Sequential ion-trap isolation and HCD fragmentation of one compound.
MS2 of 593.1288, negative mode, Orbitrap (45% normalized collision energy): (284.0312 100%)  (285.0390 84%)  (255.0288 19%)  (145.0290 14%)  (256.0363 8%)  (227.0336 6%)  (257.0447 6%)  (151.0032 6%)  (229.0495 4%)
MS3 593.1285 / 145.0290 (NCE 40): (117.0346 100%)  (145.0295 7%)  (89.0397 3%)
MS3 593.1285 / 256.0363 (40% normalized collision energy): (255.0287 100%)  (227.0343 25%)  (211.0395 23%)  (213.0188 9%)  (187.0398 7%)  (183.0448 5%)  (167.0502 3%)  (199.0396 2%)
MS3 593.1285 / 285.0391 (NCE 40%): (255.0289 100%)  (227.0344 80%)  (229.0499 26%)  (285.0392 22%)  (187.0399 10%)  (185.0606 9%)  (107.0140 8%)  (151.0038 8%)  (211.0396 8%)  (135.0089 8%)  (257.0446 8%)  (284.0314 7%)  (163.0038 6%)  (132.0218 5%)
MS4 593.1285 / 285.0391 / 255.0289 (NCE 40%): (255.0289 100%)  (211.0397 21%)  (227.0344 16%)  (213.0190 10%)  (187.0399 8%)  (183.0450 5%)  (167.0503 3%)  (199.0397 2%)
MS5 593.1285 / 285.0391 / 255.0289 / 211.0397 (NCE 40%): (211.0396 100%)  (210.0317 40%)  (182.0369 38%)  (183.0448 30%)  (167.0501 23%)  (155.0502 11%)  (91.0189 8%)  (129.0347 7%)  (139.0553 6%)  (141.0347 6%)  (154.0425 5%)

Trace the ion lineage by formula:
C30H25O13-, minus C21H20O11 gives C9H5O2-
C30H25O13-, minus C16H17O8 gives C14H8O5-
C30H25O13-, minus C15H16O7 gives C15H9O6-, minus CH2O gives C14H7O5-, minus CO2 gives C13H7O3-
{"adduct": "[M-H]-", "formula": "C30H26O13", "np_class": "Shikimates and Phenylpropanoids; Flavonoids; Flavonols", "smiles": "O=C(C=Cc1ccc(O)cc1)OCC1OC(Oc2c(-c3ccc(O)cc3)oc3cc(O)cc(O)c3c2=O)C(O)C(O)C1O", "name": "Tiliroside", "reported_from": "Quercus ilex, Phlomoides spectabilis, Pteridium aquilinum and 43 more"}
